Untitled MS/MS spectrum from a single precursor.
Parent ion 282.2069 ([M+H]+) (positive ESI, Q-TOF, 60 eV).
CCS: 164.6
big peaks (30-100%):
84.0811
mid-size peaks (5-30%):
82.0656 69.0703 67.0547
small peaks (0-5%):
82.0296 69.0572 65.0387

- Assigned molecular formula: C16H27NO3
- Tentative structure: O=C(CC1CCC1)N1CCC(OCC2CCOC2)CC1
- Proper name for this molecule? 2-cyclobutyl-1-{4-[(oxolan-3-yl)methoxy]piperidin-1-yl}ethan-1-one
